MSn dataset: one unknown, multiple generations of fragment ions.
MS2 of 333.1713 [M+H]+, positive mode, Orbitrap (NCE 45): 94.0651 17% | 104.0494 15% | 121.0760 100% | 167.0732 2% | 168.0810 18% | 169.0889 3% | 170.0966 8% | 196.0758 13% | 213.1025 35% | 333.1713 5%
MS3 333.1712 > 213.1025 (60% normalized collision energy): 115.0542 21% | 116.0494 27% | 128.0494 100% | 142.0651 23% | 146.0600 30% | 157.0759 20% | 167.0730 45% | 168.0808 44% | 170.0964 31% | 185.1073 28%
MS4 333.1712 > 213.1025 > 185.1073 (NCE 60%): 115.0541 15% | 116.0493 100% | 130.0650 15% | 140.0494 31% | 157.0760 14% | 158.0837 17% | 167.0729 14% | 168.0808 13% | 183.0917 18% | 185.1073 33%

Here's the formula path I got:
C20H21N4O+ -(C7H8N2)-> C13H13N2O+ -(CO)-> C12H13N2+
Formula	C20H20N4O
Smiles	O=C(NC1CCc2nc[nH]c2C1)c1cc(C2CC2)nc2ccccc12
